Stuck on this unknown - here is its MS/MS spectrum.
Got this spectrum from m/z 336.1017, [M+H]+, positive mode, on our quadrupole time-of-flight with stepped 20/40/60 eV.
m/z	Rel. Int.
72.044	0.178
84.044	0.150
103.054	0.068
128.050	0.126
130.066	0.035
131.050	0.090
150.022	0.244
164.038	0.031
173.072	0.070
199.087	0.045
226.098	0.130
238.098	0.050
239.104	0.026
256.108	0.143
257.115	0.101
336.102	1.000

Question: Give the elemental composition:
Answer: C15H17N3O4S
Question: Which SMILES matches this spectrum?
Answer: CS(=O)(=O)N1CCOC(c2nnc(C=Cc3ccccc3)o2)C1
